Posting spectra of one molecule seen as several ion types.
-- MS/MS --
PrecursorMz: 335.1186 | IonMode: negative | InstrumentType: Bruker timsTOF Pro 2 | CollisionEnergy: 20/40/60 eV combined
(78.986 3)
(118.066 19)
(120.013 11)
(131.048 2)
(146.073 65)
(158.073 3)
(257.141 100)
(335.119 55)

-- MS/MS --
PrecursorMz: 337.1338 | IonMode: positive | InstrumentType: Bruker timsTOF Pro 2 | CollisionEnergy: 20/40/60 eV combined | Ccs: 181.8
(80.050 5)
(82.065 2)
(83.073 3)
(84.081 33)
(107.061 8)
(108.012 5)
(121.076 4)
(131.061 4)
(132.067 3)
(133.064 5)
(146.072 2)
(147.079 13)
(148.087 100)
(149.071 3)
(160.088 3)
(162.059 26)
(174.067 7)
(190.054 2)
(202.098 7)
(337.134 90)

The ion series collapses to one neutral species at 336.1259 from 335.1186 as [M-H]-; 336.1265 from 337.1338 as [M+H]+.
- Which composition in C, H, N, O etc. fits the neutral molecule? C15H20N4O3S
- Product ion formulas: from the [M-H]- precursor, 257.141 C14H17N4O-, 146.073 C8H8N3-, 120.013 C3H6NO2S-, 78.986 CH3O2S-
- Write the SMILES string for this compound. Cc1n[nH]c2cc(NC(=O)C3CCCN(S(C)(=O)=O)C3)ccc12
